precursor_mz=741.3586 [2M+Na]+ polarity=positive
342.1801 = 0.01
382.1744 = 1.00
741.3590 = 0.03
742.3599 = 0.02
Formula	C19H25N3O4
Fragments	382.1744 C19H25N3NaO4+
Groups	amide, methoxy, benzene ring, pyrrolidine
Smiles	O=C(c1ccc2c(c1)CCN2C(C)=O)N1CCCC1(COC)C(=O)NC
Instrument	Bruker timsTOF Pro 2
Collision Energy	20/40/60 eV combined
Ccs	268.4
